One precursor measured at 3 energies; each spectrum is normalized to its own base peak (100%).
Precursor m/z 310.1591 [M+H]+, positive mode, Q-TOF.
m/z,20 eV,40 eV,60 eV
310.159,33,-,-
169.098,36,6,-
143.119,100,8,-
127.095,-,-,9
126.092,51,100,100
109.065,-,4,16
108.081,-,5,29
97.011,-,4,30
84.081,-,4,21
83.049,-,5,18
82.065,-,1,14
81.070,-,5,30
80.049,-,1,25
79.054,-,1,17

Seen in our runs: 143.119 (C7H15N2O+) tops the low-energy scan, 126.092 (C7H12NO+) tops the high-energy scan.
Formula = C15H23N3O2S
Name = 3-(carbamoylmethyl)-N-[1-(thiophen-3-yl)propan-2-yl]piperidine-1-carboxamide
Smiles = C1CCN(C(=O)NC(C)Cc2ccsc2)CC1CC(N)=O
